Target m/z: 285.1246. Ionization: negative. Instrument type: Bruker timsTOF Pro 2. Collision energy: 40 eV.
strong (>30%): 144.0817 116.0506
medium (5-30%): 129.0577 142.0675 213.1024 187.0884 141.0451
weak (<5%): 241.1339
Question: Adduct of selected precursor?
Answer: [M-H]-
Question: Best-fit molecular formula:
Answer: C16H18N2O3
Question: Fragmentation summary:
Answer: 213.1024 C13H13N2O-; 187.0884 C11H11N2O-; 144.0817 C10H10N-; 142.0675 C10H8N-; 116.0506 C8H6N-
Question: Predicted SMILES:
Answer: CCn1cc(C(=O)N2CCC(C(=O)O)C2)c2ccccc21
Question: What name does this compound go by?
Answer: 1-(1-ethyl-1H-indole-3-carbonyl)pyrrolidine-3-carboxylic acid
